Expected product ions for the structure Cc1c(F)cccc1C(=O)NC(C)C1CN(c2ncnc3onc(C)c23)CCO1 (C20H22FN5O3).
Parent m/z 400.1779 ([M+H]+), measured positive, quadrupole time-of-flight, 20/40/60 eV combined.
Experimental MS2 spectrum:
400.179, 100; 137.041, 74; 109.046, 35; 177.078, 5; 204.078, 5; 247.120, 5; 162.067, 4; 83.030, 3; 136.053, 3; 206.094, 2; 150.068, 2
Collision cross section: 194.2
